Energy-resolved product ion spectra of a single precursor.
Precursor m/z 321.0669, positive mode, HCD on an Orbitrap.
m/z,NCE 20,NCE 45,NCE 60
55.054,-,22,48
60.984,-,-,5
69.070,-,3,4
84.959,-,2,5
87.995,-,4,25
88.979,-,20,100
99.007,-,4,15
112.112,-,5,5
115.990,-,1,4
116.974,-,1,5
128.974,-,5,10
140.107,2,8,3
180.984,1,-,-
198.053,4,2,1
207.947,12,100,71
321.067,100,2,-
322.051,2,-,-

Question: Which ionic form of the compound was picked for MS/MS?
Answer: [M+H]+
Question: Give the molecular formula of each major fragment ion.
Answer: 207.947 C5H3ClNO4S+; 55.054 C4H7+
Question: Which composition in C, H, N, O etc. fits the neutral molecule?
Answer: C12H17ClN2O4S
Question: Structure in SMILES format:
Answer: CCC1CCCN(C(=O)c2cc(S(N)(=O)=O)oc2Cl)C1
